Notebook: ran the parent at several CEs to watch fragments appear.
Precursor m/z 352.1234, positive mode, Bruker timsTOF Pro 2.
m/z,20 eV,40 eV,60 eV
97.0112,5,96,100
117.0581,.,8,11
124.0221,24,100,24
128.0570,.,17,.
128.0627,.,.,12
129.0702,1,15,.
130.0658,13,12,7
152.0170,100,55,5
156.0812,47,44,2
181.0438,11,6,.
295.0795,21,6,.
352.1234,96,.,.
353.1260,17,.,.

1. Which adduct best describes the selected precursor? [M+H]+
2. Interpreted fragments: 181.0438 C8H9N2OS+, 152.0170 C7H6NOS+, 124.0221 C6H6NS+
3. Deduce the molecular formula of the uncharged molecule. C18H17N5OS
4. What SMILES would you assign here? O=C(c1scnc1C1CC1)N1CCc2c(nnn2-c2ccccc2)C1
